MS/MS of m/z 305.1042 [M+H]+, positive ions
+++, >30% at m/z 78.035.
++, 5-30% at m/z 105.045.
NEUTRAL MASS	304.0960
FORMULA	C17H12N4O2
RDBE	14
SMILES	O=C(Nc1cccc2[nH]ccc12)c1cnc2ccccn2c1=O
INSTRUMENT	Bruker timsTOF Pro 2
COLLISION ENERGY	60 eV
CCS	167.7
